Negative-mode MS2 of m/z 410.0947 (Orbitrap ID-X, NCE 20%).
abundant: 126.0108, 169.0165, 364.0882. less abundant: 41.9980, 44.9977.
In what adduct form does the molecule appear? [M+HCOO]-
Give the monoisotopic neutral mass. 365.0965
Candidate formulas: C17H20ClN3O2S (+0.1 ppm), C15H13F6N3O (+0.6 ppm), C9H22Cl2FN7OS (-0.7 ppm), C15H16FN5O3S (+1.9 ppm), C12H15ClF3N7O (-3.8 ppm); 60 CHNOPSFCl formulas within 5 ppm
Formula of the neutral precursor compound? C17H20ClN3O2S
NEUTRAL_LOSSES: CH2O2 (formic acid from the adduct) to 364.0882
Substructure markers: 41.9980 = cyanate
Best-matching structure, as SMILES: O=C(NCC(c1cccs1)N1CCOCC1)Nc1cccc(Cl)c1
